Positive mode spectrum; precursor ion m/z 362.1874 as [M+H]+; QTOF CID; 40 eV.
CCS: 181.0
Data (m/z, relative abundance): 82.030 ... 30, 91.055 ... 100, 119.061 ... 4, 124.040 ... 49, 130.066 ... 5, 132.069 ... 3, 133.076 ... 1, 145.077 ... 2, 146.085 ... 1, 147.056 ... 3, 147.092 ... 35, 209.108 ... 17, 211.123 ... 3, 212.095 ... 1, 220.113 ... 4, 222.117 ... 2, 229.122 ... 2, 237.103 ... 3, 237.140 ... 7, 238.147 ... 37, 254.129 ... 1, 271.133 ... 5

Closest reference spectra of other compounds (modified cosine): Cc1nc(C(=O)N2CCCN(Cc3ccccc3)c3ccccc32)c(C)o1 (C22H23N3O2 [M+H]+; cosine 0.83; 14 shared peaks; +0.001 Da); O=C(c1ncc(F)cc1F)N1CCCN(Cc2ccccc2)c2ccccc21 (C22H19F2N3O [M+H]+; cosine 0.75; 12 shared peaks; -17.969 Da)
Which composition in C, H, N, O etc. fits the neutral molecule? C22H23N3O2
Which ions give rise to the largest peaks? 271.133 C15H17N3O2+, 238.147 C16H18N2+, 237.140 C16H17N2+, 209.108 C14H13N2+, 147.092 C9H11N2+, 124.040 C6H6NO2+, 91.055 C7H7+, 82.030 C4H4NO+
Neutral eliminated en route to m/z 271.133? C7H7
Canonical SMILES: Cc1noc(C)c1C(=O)N1CCCN(Cc2ccccc2)c2ccccc21
